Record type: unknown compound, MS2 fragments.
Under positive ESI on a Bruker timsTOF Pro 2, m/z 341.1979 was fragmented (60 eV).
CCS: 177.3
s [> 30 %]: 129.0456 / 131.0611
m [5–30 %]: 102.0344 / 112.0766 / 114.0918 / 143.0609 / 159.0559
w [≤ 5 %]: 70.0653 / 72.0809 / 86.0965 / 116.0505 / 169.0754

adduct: [M+H]+
neutral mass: 340.1899
precursor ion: C19H25N4O2+
fragments: 159.0559 C9H7N2O+; 131.0611 C8H7N2+; 129.0456 C8H5N2+; 116.0505 C8H6N+; 114.0918 C6H12NO+; 112.0766 C6H10NO+; 102.0344 C7H4N+; 70.0653 C4H8N+
formula: C19H24N4O2
rdbe: 10
groups: amide, tertiary amine, pyridine, morpholine
smiles: CN1CCOC(CN(CC2CC2)C(=O)c2nccc3cccnc23)C1
